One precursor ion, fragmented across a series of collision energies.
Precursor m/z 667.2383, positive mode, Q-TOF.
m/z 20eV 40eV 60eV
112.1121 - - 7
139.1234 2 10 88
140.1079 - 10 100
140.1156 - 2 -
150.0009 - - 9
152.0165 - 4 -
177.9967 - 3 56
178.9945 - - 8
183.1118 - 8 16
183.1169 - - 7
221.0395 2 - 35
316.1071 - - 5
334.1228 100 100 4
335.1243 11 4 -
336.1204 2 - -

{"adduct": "[2M+H]+", "formula": "C16H19N3O3S", "smiles": "O=C(NCCN1CCCCCC1=O)c1cnc(-c2ccco2)s1"}
